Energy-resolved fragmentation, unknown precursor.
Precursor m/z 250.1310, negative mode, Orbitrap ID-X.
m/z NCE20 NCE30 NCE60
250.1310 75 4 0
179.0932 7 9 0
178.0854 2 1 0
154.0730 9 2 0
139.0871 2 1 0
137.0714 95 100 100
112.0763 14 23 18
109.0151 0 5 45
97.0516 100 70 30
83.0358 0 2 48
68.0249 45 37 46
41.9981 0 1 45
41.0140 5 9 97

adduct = [M-H]-
fragments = 112.0763 C6H10NO-, 109.0151 C3HN4O-, 97.0516 C3H5N4-, 83.0358 C2H3N4-, 68.0249 C2H2N3-, 41.9981 CNO-
formula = C11H17N5O2
smiles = CNC(=O)Cn1cnc(NC(=O)CCC2CC2)n1
